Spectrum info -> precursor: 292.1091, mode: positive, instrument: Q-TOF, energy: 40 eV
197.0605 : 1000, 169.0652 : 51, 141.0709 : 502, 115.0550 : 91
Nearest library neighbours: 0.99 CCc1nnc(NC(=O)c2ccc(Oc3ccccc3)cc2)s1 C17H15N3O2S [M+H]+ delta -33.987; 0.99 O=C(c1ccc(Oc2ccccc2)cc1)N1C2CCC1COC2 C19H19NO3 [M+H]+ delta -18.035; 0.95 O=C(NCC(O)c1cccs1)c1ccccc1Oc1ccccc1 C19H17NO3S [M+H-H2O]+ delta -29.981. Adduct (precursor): [M+H]+. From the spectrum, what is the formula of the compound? C17H13N3O2. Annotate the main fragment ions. 197.0605 C13H9O2+; 169.0652 C12H9O+; 141.0709 C11H9+. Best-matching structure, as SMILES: O=C(Nc1ncccn1)c1ccc(Oc2ccccc2)cc1.
